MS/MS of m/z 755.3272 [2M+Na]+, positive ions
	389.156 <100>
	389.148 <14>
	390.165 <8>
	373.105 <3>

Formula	C20H22N4O3
Precursor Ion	C40H44N8NaO6+
Instrument	Bruker timsTOF Pro 2
Collision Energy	20/40/60 eV combined
Ccs	257.6
